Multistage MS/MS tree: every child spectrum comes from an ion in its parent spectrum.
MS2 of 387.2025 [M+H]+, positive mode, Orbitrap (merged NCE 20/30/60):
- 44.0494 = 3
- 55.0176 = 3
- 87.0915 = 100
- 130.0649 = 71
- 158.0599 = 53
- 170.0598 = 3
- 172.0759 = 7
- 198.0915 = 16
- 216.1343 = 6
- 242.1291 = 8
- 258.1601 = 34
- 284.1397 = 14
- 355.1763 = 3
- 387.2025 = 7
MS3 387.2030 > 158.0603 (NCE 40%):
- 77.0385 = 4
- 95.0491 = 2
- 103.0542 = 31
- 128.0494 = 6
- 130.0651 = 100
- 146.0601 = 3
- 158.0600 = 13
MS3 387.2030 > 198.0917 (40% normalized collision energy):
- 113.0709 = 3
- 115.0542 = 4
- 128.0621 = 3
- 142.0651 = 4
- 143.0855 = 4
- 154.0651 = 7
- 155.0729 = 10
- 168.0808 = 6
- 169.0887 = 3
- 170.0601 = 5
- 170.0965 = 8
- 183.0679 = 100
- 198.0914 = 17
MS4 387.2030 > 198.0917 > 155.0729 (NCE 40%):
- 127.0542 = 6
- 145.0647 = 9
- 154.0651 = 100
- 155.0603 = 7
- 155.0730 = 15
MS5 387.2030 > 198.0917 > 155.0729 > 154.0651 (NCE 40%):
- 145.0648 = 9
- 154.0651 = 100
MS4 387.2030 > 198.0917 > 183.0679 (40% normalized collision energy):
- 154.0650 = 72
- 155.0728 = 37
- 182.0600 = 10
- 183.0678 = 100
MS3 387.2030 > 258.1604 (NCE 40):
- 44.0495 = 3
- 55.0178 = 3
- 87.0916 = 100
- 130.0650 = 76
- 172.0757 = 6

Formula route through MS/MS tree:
C20H27N4O4+ -(C7H15N3O3)-> C13H12NO+ -(C2H3O)-> C11H9N+ -(H)-> C11H8N+
C20H27N4O4+ -(C7H15N3O3)-> C13H12NO+ -(CH3)-> C12H9NO+
C20H27N4O4+ -(C5H7NO3)-> C15H20N3O+
Give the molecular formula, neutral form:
C20H26N4O4
Q: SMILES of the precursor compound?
COC(=O)C(C)NC(=O)N1CCN(C(=O)CCc2c[nH]c3ccccc23)CC1
